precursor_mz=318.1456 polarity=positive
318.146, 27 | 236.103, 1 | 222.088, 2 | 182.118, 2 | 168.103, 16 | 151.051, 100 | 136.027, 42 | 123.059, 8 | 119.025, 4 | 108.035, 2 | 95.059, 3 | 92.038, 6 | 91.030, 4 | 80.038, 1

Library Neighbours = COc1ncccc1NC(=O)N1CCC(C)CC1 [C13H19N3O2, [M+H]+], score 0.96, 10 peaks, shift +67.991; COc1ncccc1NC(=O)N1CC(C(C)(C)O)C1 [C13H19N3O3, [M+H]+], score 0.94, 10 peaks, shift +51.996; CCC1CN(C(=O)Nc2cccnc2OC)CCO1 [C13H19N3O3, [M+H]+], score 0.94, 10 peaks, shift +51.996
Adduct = [M+H]+
Candidate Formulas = C9H19N9O2S (+0.3 ppm), C16H19N3O4 (+2.4 ppm), C8H24ClN7O2S (-5.5 ppm), C11H19F4N3O3 (+6.5 ppm); 41 CHNOPSFCl formulas within 10 ppm
Formula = C16H19N3O4
Groups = methoxy, urea, pyridine, morpholine, furan
Smiles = COc1ncccc1NC(=O)N1CCOC(c2ccc(C)o2)C1
Instrument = Bruker timsTOF Pro 2
Collision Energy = stepped 20/40/60 eV
Ccs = 178.1
